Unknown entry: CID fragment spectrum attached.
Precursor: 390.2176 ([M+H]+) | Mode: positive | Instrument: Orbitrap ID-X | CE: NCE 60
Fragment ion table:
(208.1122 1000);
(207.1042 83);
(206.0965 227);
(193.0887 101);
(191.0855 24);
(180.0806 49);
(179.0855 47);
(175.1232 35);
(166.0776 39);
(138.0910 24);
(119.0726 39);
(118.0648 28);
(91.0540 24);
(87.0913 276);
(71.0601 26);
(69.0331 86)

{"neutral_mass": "389.2103", "formula": "C24H27N3O2", "rdbe": "13", "smiles": "C(=O)(C1CC1)N1CCN(C(=O)C(c2ccccc2)N2CCc3ccccc32)CC1"}
